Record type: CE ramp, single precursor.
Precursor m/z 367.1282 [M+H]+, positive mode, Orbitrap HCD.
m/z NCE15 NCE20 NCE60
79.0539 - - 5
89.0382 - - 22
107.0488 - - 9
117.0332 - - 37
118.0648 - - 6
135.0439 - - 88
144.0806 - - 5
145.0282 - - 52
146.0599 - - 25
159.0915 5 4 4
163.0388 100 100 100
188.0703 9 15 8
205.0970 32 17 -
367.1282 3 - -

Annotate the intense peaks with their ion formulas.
205.0970 C11H13N2O2+; 188.0703 C11H10NO2+; 163.0388 C9H7O3+; 146.0599 C9H8NO+; 145.0282 C9H5O2+; 135.0439 C8H7O2+; 117.0332 C8H5O+; 89.0382 C7H5+
Formula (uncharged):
C20H18N2O5
Chemical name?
N-Caffeoyltryptophan
Structure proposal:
O=C(C=Cc1ccc(O)c(O)c1)NC(Cc1c[nH]c2ccccc12)C(=O)O
Detected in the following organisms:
Coffea canephora
